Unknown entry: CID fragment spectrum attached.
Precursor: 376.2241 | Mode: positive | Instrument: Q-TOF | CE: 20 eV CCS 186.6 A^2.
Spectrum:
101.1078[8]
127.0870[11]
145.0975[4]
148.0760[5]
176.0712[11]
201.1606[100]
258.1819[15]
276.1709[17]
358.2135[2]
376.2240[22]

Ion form [M+H]+; neutral M computed as 376.2241 - 1.0073 = 375.2168.
Q: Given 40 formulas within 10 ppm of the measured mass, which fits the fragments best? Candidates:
C20H29N3O4 +2.7 ppm, 100%
C15H30ClN7O2 +5.0 ppm, 82%
C14H30N7O3P +5.5 ppm, 92%
C13H26FN9O3 +6.8 ppm, 92%
C16H25N9O2 +9.9 ppm, 90%
Fragment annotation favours C20H29N3O4, with a +2.7 ppm error and RDBE of 8.
Fragment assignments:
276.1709 C15H22N3O2+, loss of C5H8O2
258.1819 C12H24N3O3+, loss of C8H6O
201.1606 C10H21N2O2+, loss of C10H9NO2
176.0712 C10H10NO2+, loss of C10H20N2O2
127.0870 C6H11N2O+, loss of C14H19NO3
Fragment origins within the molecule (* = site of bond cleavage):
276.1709 *N1CCCN(C(=O)CNC(=O)Cc2ccccc2)CC1
258.1819 *NCC(=O)N1CCCN(C(=O)OCC(C)C)CC1
201.1606 *N1CCCN(C(=O)OCC(C)C)CC1
176.0712 *C(=O)CNC(=O)Cc1ccccc1
In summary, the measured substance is CC(C)COC(=O)N1CCCN(C(=O)CNC(=O)Cc2ccccc2)CC1, of composition C20H29N3O4.
Remember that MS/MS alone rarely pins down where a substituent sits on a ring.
